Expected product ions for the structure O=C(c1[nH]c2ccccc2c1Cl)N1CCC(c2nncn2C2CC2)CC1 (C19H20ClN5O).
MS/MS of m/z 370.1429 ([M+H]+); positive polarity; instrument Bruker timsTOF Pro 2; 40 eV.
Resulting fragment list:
Abundant, 30-100%: 193.1455	219.1250 | Less abundant, 5-30%: 178.0062	176.1191	191.1301	150.0111 | Low abundance, 0-5%: 82.0656	136.0881	151.0987	110.0717
CCS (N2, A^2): 188.2
